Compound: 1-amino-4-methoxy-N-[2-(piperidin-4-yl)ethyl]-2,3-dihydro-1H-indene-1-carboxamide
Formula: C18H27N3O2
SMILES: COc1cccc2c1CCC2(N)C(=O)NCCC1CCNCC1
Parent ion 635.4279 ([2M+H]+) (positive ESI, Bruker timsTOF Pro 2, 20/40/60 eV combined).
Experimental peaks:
- 112.1129 | 89
- 129.1381 | 22
- 145.0658 | 28
- 173.0600 | 114
- 301.1924 | 1000
- 318.2183 | 829
